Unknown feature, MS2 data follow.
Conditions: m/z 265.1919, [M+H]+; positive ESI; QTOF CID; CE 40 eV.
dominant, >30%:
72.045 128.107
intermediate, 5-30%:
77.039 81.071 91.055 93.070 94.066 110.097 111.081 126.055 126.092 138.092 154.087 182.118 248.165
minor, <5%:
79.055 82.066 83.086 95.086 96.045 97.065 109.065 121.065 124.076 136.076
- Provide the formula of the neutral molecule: C15H24N2O2
- Top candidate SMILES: C1CC2(CCN(C(=O)C3C4CCC(C4)C3N)C2)CO1
- What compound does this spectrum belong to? 3-{2-oxa-7-azaspiro[4.4]nonane-7-carbonyl}bicyclo[2.2.1]heptan-2-amine
